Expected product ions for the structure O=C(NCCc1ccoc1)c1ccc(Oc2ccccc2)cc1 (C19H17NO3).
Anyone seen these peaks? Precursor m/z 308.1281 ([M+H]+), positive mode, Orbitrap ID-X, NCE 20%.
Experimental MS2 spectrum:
95.0489	115	C6H7O+
197.0595	999	C13H9O2+
214.0862	163	C13H12NO2+
